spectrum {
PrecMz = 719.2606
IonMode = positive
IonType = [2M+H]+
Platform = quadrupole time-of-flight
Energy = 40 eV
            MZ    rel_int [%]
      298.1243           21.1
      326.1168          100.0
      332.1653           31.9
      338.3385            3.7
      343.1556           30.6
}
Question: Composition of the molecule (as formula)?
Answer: C21H17N3O3
Question: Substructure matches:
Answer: lactone, amide, benzene ring, pyrimidine
Question: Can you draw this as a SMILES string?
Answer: C1c2cc(C(=O)NCc3ncccn3)ccc2C(=O)OC1c1ccccc1
